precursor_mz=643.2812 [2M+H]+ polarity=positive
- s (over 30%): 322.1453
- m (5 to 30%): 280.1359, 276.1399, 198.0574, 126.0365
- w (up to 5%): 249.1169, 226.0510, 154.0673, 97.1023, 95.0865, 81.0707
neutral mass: 321.1376
formula: C17H20FNO4
smiles: CC(Oc1ccc(NC(=O)CC2=CCCCC2)cc1F)C(=O)O
instrument: Bruker timsTOF Pro 2
collision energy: 20/40/60 eV combined
ccs: 255.5
